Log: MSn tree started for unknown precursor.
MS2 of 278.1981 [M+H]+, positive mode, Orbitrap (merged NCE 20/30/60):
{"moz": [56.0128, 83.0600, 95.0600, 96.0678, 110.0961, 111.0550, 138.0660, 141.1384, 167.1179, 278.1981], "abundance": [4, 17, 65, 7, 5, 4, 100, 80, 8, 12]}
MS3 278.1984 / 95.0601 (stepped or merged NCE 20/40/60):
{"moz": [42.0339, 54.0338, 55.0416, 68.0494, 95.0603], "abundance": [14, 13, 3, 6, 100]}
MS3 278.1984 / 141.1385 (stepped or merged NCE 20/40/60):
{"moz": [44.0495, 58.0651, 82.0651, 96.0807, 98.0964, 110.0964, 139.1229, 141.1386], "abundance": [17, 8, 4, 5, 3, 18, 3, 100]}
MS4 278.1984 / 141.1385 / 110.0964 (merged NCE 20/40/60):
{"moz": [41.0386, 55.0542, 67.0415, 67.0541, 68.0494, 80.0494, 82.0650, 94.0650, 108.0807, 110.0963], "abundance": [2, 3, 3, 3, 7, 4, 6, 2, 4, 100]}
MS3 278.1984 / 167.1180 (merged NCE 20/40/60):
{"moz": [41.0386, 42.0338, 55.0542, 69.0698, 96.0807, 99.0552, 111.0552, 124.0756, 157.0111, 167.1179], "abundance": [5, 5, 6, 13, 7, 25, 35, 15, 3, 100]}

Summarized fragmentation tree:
C14H24N5O+, minus C9H17N3O gives C5H7N2+
C14H24N5O+, minus C6H7N3O gives C8H17N2+, minus CH5N gives C7H12N+
C14H24N5O+, minus C5H9N3 gives C9H15N2O+
Predicted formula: C14H23N5O. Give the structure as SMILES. CN1CC2CCCN(C(=O)NCc3cncn3C)C2C1.
